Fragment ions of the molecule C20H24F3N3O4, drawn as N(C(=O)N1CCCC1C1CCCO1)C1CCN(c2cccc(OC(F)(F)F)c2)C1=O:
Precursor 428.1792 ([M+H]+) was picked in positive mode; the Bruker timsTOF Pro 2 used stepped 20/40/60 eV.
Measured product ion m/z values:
70.065 : 8
71.049 : 4
82.065 : 5
95.086 : 5
96.081 : 6
97.065 : 3
111.081 : 6
112.077 : 3
122.097 : 3
123.081 : 8
124.112 : 8
140.108 : 100
142.123 : 37
168.103 : 51
190.048 : 3
428.180 : 67
